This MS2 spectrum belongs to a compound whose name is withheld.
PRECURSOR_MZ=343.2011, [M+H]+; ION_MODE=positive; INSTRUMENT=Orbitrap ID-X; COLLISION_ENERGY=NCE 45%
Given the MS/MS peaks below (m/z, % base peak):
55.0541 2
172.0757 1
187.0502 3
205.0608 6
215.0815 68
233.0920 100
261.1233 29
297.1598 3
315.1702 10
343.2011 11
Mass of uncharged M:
342.1943
Report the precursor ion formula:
C20H27N2O3+
What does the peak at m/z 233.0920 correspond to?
C12H13N2O3+
So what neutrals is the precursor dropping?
C2H4 (ethylene) to 315.1702; C2H6O (ethanol) to 297.1598
Deduce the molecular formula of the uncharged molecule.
C20H26N2O3
Anyone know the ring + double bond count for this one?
9
Candidate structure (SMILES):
CCOC(=O)c1cnc2ccc(OCC)cc2c1NC1CCCCC1
